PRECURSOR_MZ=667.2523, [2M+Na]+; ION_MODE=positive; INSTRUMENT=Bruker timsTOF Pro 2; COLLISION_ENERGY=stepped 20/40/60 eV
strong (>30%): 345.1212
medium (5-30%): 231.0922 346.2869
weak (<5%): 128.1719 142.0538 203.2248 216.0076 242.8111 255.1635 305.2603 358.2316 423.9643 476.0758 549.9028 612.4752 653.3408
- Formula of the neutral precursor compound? C16H19FN2O4
- Assigned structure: O=C(c1ccc(F)cc1)N1CCN(C2(C(=O)O)CCOC2)CC1
- Known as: 3-[4-(4-fluorobenzoyl)piperazin-1-yl]oxolane-3-carboxylic acid
